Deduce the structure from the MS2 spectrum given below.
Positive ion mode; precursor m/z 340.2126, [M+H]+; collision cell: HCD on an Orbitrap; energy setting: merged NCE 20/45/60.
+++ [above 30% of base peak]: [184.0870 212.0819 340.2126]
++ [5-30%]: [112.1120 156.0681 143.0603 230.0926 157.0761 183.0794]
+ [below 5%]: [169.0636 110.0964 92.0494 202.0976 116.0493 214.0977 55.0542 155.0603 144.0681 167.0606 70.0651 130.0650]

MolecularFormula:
C19H25N5O
Present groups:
amide, secondary amine, aniline nitrogen, benzene ring, piperidine
Structure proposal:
Cc1ccc(Nc2cccc(C(=O)NCC3(C)CCNCC3)c2)nn1
